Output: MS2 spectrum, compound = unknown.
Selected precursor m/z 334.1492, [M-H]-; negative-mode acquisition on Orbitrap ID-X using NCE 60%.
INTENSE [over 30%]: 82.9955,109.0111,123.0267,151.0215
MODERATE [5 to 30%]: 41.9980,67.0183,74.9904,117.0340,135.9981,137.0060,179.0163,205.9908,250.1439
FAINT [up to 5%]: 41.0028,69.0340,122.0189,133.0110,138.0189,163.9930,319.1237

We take [M-H]-, so the intact neutral weighs 334.1492 + 1.0073 = 335.1565 Da.
Mass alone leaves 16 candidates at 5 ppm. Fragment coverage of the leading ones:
C15H26FNO4S -0.5 ppm, 90%
C11H25N7OS2 +0.8 ppm, 89%
C18H25NO3S +2.9 ppm, 100%
Formula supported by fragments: C18H25NO3S, +2.9 ppm, RDBE 7.
Identify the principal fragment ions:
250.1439 C14H20NO3-, loss of C4H4S
205.9908 C9H4NO3S-, loss of C9H20
179.0163 C9H7O2S-, loss of C9H17NO
151.0215 C8H7OS-, loss of C10H17NO2
137.0060 C7H5OS-, loss of C11H19NO2
135.9981 C7H4OS-, loss of C11H20NO2
123.0267 C7H7S-, loss of C11H17NO3
109.0111 C6H5S-, loss of C12H19NO3
82.9955 C4H3S-, loss of C14H21NO3
The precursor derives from 4-acetyl-1-(2-ethylhexyl)-3-hydroxy-5-(2-thienyl)-1,5-dihydro-2H-pyrrol-2-one (C18H25NO3S), SMILES CCCCC(CC)CN1C(=O)C(O)=C(C(C)=O)C1c1cccs1.
